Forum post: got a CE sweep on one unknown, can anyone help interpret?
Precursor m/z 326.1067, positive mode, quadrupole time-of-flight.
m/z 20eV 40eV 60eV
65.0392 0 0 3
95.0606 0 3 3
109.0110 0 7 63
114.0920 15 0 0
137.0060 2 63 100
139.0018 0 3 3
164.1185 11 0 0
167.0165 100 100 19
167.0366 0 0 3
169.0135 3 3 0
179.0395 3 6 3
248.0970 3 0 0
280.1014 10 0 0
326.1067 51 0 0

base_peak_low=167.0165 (C8H7O2S+); base_peak_high=137.0060 (C7H5OS+)
Which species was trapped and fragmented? [M+H]+
Formula: C15H19NO5S
Assigned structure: O=C(NC(C(=O)O)C1CCCOC1)c1cc2c(s1)CCOC2
